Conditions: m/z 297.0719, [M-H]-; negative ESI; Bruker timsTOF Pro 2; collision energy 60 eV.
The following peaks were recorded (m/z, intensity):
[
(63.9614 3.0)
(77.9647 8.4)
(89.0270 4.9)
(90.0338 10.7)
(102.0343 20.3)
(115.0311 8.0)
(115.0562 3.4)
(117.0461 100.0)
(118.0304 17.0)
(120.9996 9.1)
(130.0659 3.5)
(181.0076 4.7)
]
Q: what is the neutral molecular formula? C16H14N2O2S
Substance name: 3-cyano-N-(2,3-dihydro-1H-inden-1-yl)benzene-1-sulfonamide
SMILES: N#Cc1cccc(S(=O)(=O)NC2CCc3ccccc32)c1
